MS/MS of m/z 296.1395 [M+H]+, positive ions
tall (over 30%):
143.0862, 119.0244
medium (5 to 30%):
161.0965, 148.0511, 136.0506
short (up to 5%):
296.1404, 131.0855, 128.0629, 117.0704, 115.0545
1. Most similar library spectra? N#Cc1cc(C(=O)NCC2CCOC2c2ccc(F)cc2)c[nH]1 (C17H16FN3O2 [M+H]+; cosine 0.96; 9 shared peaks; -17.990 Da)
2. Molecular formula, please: C17H17N3O2
3. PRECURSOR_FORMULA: C17H18N3O2+
4. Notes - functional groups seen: amide, nitrile, benzene ring
5. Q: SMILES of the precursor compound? N#Cc1cc(C(=O)NCC2CCOC2c2ccccc2)c[nH]1
6. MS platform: Bruker timsTOF Pro 2
7. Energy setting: 20 eV
8. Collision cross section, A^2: 175.5
